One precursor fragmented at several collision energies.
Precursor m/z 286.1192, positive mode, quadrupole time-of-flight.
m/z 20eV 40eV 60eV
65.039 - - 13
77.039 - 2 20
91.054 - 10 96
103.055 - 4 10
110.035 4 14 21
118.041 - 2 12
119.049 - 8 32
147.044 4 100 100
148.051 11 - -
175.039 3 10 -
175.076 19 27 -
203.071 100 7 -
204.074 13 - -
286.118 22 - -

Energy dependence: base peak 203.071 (C12H11O3+) at low CE -> 147.044 (C9H7O2+) at high CE.
Q: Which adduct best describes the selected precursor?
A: [M+H]+
Q: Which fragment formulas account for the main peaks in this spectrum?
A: 203.071 C12H11O3+, 175.076 C11H11O2+, 148.051 C7H6N3O+, 147.044 C9H7O2+, 119.049 C8H7O+, 118.041 C6H4N3+, 110.035 C4H4N3O+, 91.054 C7H7+
Q: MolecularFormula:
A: C15H15N3O3
Q: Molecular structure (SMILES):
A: CCOc1ccc2c(c1)C=C(C(=O)Nc1cn[nH]c1)CO2
Q: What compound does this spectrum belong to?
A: 6-ethoxy-N-(1H-pyrazol-4-yl)-2H-chromene-3-carboxamide
